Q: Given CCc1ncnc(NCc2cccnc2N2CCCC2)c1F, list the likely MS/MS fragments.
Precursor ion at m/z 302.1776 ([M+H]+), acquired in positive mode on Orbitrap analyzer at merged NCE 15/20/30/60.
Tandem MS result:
big peaks [> 30 %]: 161.107. mid-size peaks [5–30 %]: 302.176,246.113,191.034,159.091,149.107,146.084,110.060. small peaks [≤ 5 %]: 92.049.
